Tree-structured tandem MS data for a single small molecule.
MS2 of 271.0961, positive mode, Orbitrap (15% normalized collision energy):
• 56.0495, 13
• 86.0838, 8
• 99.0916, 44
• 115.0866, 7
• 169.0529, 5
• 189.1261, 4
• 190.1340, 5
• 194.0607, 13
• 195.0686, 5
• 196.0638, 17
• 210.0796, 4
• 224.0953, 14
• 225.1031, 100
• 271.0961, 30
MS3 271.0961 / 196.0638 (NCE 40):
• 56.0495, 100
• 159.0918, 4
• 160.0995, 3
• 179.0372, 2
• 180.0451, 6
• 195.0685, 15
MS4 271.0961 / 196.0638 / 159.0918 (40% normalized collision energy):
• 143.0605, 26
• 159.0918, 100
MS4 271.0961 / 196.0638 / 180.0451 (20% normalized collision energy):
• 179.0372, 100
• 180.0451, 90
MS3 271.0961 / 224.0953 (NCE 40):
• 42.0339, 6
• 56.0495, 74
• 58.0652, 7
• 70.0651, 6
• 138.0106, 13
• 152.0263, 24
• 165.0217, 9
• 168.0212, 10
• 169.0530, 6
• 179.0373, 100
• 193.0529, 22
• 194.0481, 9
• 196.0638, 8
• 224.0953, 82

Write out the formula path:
C11H16ClN4O2+, minus C2H5NO2 gives C9H11ClN3+, minus H2N gives C9H9ClN2+
C11H16ClN4O2+, minus HNO2 gives C11H15ClN3+
How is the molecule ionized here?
[M+H]+
Predicted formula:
C11H15ClN4O2
Name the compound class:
Halopyridines
Compound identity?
Nitenpyram
Putative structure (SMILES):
CCN(Cc1ccc(Cl)nc1)C(=C[N+](=O)[O-])NC
